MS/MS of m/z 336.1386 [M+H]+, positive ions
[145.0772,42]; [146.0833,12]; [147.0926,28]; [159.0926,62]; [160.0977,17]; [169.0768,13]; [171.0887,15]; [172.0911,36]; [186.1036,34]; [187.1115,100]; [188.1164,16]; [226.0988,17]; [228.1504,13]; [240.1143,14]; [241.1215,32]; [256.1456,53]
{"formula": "C16H21N3O3S", "precursor_ion": "C16H22N3O3S+", "rdbe": "8", "smiles": "Cc1cc(C)n(-c2cccc(NC(=O)C(C)(C)S(C)(=O)=O)c2)n1", "instrument": "Bruker timsTOF Pro 2", "collision_energy": "60 eV", "ccs": "185.5"}
